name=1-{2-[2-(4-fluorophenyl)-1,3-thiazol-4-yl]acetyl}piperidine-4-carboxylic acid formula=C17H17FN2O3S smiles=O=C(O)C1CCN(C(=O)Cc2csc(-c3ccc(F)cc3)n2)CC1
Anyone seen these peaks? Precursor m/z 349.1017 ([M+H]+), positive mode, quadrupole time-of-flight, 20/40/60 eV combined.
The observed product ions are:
High	192.028 349.102
Mid	70.995 84.081 112.077 122.041 130.087
Low	194.026
